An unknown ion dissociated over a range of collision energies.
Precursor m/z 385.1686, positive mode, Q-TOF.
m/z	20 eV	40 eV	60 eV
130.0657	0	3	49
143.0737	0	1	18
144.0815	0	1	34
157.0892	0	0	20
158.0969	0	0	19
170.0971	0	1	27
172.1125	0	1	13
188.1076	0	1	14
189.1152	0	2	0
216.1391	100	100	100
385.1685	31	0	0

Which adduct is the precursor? [M+H]+. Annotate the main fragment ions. 216.1391 C14H18NO+; 188.1076 C12H14NO+; 172.1125 C12H14N+; 170.0971 C12H12N+; 158.0969 C11H12N+; 157.0892 C11H11N+; 144.0815 C10H10N+; 143.0737 C10H9N+. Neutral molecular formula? C22H25ClN2O2. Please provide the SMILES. CC(C(=O)NCc1ccc(Cl)cc1)N1CC2(CCOCC2)c2ccccc21.
